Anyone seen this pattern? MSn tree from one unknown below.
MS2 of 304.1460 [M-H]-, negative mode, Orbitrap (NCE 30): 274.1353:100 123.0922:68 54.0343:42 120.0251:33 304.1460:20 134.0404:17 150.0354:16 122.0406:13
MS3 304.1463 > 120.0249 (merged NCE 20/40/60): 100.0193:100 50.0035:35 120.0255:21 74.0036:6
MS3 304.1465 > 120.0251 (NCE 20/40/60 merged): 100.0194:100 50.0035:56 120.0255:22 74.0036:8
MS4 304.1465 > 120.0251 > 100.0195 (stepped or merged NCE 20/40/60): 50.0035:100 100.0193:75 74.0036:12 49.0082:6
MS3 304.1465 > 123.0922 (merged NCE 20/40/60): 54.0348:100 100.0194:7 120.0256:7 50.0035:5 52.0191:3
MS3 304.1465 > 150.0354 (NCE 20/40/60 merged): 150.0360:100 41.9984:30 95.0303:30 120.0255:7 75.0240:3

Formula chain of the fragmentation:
C16H19FN3O2- -(C9H16N2O2)-> C7H3FN- -(FH)-> C7H2N-
C16H19FN3O2- -(C9H8FNO2)-> C7H11N2-
Q: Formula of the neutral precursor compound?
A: C16H20FN3O2
Q: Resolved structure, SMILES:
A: CC(C)c1cc(C(=O)NC(CO)c2ccc(F)cc2)n(C)n1
